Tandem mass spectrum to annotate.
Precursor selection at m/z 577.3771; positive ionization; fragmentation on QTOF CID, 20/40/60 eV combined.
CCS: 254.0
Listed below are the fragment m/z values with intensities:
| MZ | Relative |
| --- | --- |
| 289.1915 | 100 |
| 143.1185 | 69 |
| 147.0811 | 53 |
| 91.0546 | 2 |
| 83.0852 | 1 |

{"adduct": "[2M+H]+", "formula": "C17H24N2O2", "smiles": "COc1cccc2c1CCC2NC(=O)NC1CCCCC1"}
